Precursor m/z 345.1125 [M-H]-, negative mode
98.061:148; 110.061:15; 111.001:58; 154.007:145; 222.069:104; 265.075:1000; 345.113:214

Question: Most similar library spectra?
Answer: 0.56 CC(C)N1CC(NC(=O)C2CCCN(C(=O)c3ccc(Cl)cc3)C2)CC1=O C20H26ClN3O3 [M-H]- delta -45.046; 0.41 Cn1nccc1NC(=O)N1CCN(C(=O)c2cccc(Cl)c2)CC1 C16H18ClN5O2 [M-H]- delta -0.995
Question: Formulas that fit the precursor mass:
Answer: C17H19ClN4O2 (+0.4 ppm), C15H23O7P (+4.7 ppm), C11H24Cl2N4O4 (+6.7 ppm); 87 CHNOPSFCl formulas within 10 ppm
Question: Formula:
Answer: C17H19ClN4O2
Question: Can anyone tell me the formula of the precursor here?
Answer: C17H18ClN4O2-
Question: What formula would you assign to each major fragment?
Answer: 265.075 C13H14ClN2O2-, 222.069 C12H13ClNO-, 154.007 C7H5ClNO-, 111.001 C6H4Cl-, 98.061 C5H8NO-
Question: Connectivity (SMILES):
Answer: O=C(NCc1ncc[nH]1)C1CCCN(C(=O)c2ccc(Cl)cc2)C1
Question: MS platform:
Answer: Bruker timsTOF Pro 2
Question: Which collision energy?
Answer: 20/40/60 eV combined
Question: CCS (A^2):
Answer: 182.1
